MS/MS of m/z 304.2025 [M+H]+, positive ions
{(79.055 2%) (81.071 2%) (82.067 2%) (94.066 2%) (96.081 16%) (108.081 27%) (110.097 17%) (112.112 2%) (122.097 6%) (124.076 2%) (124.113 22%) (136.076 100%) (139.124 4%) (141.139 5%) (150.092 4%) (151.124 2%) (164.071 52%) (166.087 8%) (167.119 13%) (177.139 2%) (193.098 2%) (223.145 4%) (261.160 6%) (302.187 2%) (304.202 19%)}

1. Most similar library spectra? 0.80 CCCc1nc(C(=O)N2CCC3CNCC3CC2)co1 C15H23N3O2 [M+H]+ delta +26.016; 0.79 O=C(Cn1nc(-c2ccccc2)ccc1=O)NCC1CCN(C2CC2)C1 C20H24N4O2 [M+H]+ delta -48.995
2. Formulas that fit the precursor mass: C10H25N9S (-0.5 ppm), C17H25N3O2 (+1.8 ppm), C12H25F4N3O (+6.1 ppm), C10H22FN9O (+6.9 ppm); 10 CHNOPSFCl formulas within 10 ppm
3. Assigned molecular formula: C17H25N3O2
4. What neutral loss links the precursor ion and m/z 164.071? C8H16N2
5. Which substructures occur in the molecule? amide, tertiary amine, pyrrolidine
6. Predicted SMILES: Cc1nc(CC2CC2)oc1C(=O)N1CCC2(CCN(C)C2)C1
7. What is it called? 2-[2-(cyclopropylmethyl)-4-methyl-1,3-oxazole-5-carbonyl]-7-methyl-2,7-diazaspiro[4.4]nonane
8. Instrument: Bruker timsTOF Pro 2
9. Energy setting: 40 eV
10. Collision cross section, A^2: 182.7
